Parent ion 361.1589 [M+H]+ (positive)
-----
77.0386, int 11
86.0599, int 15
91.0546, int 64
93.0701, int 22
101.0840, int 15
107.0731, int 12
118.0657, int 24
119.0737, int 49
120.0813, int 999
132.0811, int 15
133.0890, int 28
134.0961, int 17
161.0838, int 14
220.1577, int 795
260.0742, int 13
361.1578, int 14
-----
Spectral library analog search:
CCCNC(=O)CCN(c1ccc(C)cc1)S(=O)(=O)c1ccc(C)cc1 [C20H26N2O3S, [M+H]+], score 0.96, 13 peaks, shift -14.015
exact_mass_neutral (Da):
360.1508
Best-fit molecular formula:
C19H24N2O3S
What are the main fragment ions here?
220.1577 C13H20N2O+; 120.0813 C8H10N+; 119.0737 C8H9N+; 91.0546 C7H7+
What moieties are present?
amide, aniline nitrogen, sulfonamide, benzene ring
Canonical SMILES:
CCCNC(=O)CCN(c1ccc(C)cc1)S(=O)(=O)c1ccccc1
Instrument:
Bruker timsTOF Pro 2
CE:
stepped 20/40/60 eV
CCS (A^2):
185.5
